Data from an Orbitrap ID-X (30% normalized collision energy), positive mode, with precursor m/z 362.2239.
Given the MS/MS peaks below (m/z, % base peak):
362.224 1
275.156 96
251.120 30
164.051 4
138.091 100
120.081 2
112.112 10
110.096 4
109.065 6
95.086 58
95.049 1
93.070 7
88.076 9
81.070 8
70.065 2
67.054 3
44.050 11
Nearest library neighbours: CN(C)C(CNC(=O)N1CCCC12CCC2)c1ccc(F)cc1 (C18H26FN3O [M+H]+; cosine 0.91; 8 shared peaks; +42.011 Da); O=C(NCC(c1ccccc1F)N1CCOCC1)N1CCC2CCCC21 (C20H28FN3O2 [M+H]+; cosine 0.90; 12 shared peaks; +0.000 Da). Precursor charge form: [M+H]+. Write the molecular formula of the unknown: C20H28FN3O2. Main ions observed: 275.156 C16H20FN2O+; 251.120 C13H16FN2O2+; 138.091 C8H12NO+; 112.112 C7H14N+; 95.086 C7H11+; 88.076 C4H10NO+; 81.070 C6H9+; 44.050 C2H6N+. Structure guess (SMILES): O=C(NCC(c1ccccc1F)N1CCOCC1)N1CCC(C2CC2)C1.
